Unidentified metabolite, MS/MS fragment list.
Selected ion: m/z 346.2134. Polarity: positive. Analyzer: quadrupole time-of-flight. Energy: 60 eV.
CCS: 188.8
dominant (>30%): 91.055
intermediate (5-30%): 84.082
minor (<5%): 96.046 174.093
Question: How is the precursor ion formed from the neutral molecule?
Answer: [M+H]+
Question: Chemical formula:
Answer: C19H27N3O3
Question: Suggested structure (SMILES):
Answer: CCOC1CCN(C(=O)NC2CC(=O)N(Cc3ccccc3)C2)CC1
Question: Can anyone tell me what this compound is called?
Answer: N-(1-benzyl-5-oxopyrrolidin-3-yl)-4-ethoxypiperidine-1-carboxamide
